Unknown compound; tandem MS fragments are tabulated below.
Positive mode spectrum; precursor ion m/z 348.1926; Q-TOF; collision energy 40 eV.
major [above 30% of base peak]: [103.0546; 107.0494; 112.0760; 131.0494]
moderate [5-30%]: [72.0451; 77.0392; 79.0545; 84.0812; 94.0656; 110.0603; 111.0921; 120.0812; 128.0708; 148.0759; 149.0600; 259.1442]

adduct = [M+H]+
formula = C18H25N3O4
groups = carboxylic acid, amide, urea, benzene ring, piperidine
smiles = CN(C)C(=O)N1CCC(C(=O)NCC(C(=O)O)c2ccccc2)CC1
name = 3-{[1-(dimethylcarbamoyl)piperidin-4-yl]formamido}-2-phenylpropanoic acid
